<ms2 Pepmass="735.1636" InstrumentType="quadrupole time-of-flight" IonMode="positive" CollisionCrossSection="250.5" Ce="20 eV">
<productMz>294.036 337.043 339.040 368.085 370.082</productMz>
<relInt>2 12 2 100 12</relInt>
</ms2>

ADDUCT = [2M+H]+
FORMULA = C14H17N5O3S2
FRAGMENTS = 368.085 C14H18N5O3S2+
